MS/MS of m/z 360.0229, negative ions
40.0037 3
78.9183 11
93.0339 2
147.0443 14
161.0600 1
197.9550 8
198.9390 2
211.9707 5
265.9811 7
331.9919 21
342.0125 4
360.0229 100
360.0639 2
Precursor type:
[M-H]-
So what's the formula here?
C17H16BrNO3
Key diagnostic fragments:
78.9183 = bromide
Compound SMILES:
O=C(NCC1(O)CCOc2ccccc21)c1cccc(Br)c1
Instrument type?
Orbitrap ID-X
CE:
20% (normalized)
